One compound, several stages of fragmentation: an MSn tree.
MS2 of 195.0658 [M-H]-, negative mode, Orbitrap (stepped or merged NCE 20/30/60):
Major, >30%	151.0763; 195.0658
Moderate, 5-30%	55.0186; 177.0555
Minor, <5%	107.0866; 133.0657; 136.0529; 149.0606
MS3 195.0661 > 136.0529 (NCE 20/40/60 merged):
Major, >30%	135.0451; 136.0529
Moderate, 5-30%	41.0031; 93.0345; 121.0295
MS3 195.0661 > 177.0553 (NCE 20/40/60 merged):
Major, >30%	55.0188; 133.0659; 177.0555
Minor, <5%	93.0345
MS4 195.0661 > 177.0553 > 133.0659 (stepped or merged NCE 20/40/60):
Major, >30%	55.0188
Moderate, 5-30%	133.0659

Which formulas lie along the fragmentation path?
C10H11O4- -(C2H3O2)-> C8H8O2-
C10H11O4- -(H2O)-> C10H9O3- -(CO2)-> C9H9O-
- Neutral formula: C10H12O4
- Biosynthetic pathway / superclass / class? Shikimates and Phenylpropanoids / Phenolic acids (C6-C1)
- Structure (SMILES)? Cc1c(C)c(C(=O)O)c(O)c(C)c1O
- Name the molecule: 2,4-dihydroxy-3,5,6-trimethylbenzoic acid
